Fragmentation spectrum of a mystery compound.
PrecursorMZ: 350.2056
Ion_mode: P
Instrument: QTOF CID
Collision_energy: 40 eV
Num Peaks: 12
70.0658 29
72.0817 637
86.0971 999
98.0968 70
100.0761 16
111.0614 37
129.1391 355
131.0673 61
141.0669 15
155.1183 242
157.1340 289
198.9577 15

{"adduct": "[M+H]+", "neutral_mass": "349.1977", "formula": "C16H26F3N3O2", "rdbe": "4", "smiles": "CCCN1CCCN(C(=O)NC2CCCC(C(F)(F)F)C2)CC1=O", "name": "3-oxo-4-propyl-N-[3-(trifluoromethyl)cyclohexyl]-1,4-diazepane-1-carboxamide"}
